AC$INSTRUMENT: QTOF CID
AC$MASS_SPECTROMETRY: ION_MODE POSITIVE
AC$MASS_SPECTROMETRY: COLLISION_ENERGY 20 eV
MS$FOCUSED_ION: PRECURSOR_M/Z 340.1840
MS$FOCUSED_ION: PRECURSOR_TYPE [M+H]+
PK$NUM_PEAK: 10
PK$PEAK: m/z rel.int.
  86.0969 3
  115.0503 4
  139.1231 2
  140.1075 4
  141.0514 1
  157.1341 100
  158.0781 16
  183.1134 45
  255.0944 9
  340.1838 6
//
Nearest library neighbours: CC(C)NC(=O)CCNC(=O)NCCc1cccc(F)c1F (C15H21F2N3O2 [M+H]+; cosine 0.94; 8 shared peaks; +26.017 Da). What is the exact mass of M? 339.1758. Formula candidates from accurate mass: C18H27FNO2P (+1.1 ppm), C17H23F2N3O2 (+2.6 ppm), C12H24ClF2N7 (+5.1 ppm), C22H23F2N (-9.2 ppm); 31 CHNOPSFCl formulas within 10 ppm. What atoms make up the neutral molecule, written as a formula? C17H23F2N3O2. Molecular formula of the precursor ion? C17H24F2N3O2+. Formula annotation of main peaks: 183.1134 C9H15N2O2+, 158.0781 C8H10F2N+, 157.1341 C8H17N2O+. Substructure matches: amide; urea; benzene ring; aryl fluoride. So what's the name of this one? N-cyclopentyl-3-({[2-(3,5-difluorophenyl)ethyl]carbamoyl}amino)propanamide. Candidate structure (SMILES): O=C(CCNC(=O)NCCc1cc(F)cc(F)c1)NC1CCCC1.
